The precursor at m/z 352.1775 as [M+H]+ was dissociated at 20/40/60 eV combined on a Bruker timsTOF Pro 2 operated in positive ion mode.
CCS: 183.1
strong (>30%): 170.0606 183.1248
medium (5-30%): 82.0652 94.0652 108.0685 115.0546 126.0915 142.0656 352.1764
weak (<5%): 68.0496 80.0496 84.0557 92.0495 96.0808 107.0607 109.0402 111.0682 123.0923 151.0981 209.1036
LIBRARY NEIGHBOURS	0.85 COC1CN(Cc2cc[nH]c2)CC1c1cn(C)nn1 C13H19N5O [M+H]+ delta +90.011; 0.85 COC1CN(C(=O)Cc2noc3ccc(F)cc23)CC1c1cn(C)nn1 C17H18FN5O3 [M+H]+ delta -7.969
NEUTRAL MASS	351.1695
CANDIDATE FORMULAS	C11H23ClFN9O (+1.2 ppm), C19H21N5O2 (+2.0 ppm), C15H26FNO7 (+2.5 ppm), C19H29NOS2 (+3.3 ppm), C14H22ClN9 (+4.4 ppm); 40 CHNOPSFCl formulas within 10 ppm
FORMULA	C19H21N5O2
FRAGMENTS	183.1248 C8H15N4O+; 170.0606 C11H8NO+; 142.0656 C10H8N+; 108.0685 C6H8N2+; 107.0607 C6H7N2+; 82.0652 C5H8N+; 80.0496 C5H6N+
NAME	4-[(3S,4S)-4-methoxy-1-(4-phenyl-1H-pyrrole-3-carbonyl)pyrrolidin-3-yl]-1-methyl-1H-1,2,3-triazole
SMILES	n1nn(C)cc1C1CN(C(=O)c2c[nH]cc2-c2ccccc2)CC1OC
